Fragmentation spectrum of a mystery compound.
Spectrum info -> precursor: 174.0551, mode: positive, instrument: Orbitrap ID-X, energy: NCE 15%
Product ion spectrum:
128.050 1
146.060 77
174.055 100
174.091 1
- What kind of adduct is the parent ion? [M+H]+
- Which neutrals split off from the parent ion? CO (carbon monoxide) to 146.060
- Identify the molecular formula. C10H7NO2
- Molecular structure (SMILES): O=C(O)c1ccc2ccccc2n1
- What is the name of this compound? Quinoline-2-carboxylic acid
